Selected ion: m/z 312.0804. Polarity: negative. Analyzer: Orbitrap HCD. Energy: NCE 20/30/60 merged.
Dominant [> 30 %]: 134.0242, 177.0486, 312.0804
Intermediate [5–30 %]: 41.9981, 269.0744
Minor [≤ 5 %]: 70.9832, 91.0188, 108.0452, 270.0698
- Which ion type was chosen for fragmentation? [M-H]-
- Neutral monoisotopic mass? 313.0885
- PRECURSOR_FORMULA: C16H14N3O2S-
- Note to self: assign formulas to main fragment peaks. 269.0744 C15H13N2OS-; 177.0486 C9H9N2S-; 134.0242 C7H4NO2-; 91.0188 C6H3O-; 41.9981 CNO-
- Peak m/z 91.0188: C6H3O-
- Mass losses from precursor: CHNO (isocyanic acid) to 269.0744
- What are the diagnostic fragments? 41.9981 = cyanate
- Identify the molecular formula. C16H15N3O2S
- DBE: 11
- What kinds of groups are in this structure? amide, phenol, aniline nitrogen, benzene ring, pyridine, thiophene
- Enter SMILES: Cc1cc(C)c2c(N)c(C(=O)Nc3cccc(O)c3)sc2n1
- Name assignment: 3-amino-N-(3-hydroxyphenyl)-4,6-dimethylthieno[2,3-b]pyridine-2-carboxamide
